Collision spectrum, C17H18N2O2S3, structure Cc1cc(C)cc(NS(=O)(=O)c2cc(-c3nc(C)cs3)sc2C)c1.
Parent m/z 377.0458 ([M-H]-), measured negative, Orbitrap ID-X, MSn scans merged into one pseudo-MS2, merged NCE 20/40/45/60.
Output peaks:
- 52.0191 (I=4.0)
- 56.9803 (I=27.7)
- 57.9756 (I=33.6)
- 69.9882 (I=10.7)
- 98.0070 (I=3.6) (C4H4NS-)
- 116.0507 (I=9.9)
- 119.0734 (I=15.2) (C8H9N-)
- 120.0817 (I=56.7) (C8H10N-)
- 120.9991 (I=62.1) (C6H3NS-)
- 153.9789 (I=80.5)
- 160.0224 (I=8.6)
- 179.9941 (I=3.9) (C8H6NS2-)
- 191.9945 (I=68.1) (C9H6NS2-)
- 193.0017 (I=78.3) (C9H7NS2-)
- 377.0455 (I=100.0) (C17H17N2O2S3-)
